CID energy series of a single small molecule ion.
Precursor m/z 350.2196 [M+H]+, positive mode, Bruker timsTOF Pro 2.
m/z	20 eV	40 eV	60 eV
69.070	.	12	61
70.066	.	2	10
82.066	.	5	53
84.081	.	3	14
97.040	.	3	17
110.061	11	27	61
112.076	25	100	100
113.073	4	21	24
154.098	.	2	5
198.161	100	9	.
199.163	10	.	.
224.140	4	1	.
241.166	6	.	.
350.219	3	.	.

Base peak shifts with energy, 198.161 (C10H20N3O+) first, then 112.076 (C6H10NO+) at the top of the ramp.
What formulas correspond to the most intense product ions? 198.161 C10H20N3O+, 112.076 C6H10NO+, 110.061 C6H8NO+, 97.040 C4H5N2O+, 84.081 C5H10N+, 82.066 C5H8N+, 70.066 C4H8N+, 69.070 C5H9+. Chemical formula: C17H27N5O3. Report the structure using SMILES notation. CCc1ncc(CNC(=O)N2CCN(C(=O)N3CCCCC3)CC2)o1.
